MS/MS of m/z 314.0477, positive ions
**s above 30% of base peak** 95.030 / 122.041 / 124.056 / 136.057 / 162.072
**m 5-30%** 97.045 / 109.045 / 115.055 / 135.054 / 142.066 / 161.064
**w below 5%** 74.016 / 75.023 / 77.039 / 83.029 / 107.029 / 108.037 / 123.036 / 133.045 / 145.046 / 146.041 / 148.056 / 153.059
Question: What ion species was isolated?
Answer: [M+H]+
Question: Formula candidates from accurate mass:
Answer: C6H15ClF3N5S2 (-1.7 ppm), C13H9F2NO6 (+2.0 ppm), C11H11F4NO3S (+2.7 ppm); 67 CHNOPSFCl formulas within 10 ppm
Question: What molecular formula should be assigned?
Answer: C11H11F4NO3S
Question: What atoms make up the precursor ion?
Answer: C11H12F4NO3S+
Question: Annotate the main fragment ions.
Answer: 161.064 C10H8FN+, 142.066 C10H8N+, 109.045 C7H6F+, 97.045 C6H6F+, 95.030 C6H4F+
Question: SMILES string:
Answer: O=S(=O)(c1cc(F)ccc1N1CCC(O)C1)C(F)(F)F
Question: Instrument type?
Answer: Bruker timsTOF Pro 2
Question: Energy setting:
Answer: 60 eV
Question: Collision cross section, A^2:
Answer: 153.8
